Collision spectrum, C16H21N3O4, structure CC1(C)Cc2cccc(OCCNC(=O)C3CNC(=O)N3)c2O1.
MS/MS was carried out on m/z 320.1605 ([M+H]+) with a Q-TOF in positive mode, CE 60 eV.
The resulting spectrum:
abundant [over 30%]: 85.040	127.051 | less abundant [5 to 30%]: 72.045	99.056 | low abundance [up to 5%]: 70.028	91.054	105.034	123.044
